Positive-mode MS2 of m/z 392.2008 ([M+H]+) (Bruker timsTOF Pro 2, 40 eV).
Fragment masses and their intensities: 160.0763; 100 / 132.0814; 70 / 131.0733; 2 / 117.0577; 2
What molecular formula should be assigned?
C20H29N3O3S
What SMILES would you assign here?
c1c(C(=O)N2CCCC(S(=O)(=O)NC3CCCC3)C2)ccc2c1N(C)CC2
